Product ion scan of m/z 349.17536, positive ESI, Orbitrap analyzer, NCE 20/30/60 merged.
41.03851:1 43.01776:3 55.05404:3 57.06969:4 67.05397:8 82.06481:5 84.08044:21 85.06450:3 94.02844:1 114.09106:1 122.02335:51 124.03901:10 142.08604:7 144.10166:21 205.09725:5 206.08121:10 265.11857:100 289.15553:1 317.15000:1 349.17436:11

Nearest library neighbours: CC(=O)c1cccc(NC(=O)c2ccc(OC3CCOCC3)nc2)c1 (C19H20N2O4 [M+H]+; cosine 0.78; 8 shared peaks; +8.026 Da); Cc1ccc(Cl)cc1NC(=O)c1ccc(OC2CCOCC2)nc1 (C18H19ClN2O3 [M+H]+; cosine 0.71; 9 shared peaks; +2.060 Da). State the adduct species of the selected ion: [M+H]+. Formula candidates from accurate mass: C14H28F3O4P (+1.0 ppm), C18H24N2O5 (-1.3 ppm), C9H26FN6O5P (-1.6 ppm), C11H21FN8O4 (+3.2 ppm), C15H25FN2O6 (-4.5 ppm); 27 CHNOPSFCl formulas within 5 ppm. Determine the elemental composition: C18H24N2O5. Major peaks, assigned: 265.11857 C13H17N2O4+, 206.08121 C11H12NO3+, 144.10166 C7H14NO2+, 142.08604 C7H12NO2+, 124.03901 C6H6NO2+, 122.02335 C6H4NO2+, 84.08044 C5H10N+, 67.05397 C5H7+. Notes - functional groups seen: ester, amide, methoxy, pyridine, piperidine. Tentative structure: COC(=O)C1CCCCN1C(=O)c1ccc(OC2CCOCC2)nc1.
